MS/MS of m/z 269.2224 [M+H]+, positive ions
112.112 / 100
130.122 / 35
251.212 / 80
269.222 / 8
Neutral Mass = 268.2151
Formula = C15H28N2O2
Rdbe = 3
Smiles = CN(CC1(O)CCCC1)C(=O)NC1CCCCCC1
Instrument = Orbitrap ID-X
Collision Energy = 20% (normalized)
